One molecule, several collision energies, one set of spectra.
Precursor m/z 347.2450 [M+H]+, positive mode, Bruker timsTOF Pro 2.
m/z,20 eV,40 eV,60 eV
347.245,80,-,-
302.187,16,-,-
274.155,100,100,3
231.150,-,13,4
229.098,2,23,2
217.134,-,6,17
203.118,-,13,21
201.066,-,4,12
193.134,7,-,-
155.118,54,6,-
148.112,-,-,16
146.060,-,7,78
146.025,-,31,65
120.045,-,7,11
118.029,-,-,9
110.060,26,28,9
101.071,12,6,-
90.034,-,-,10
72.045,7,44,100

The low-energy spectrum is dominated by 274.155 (C15H20N3O2+), the high-energy spectrum by 72.045 (C3H6NO+).
formula: C19H30N4O2
smiles: CCN(CC)C(=O)c1ccc(NC2CCN(C(=O)N(C)C)CC2)cc1
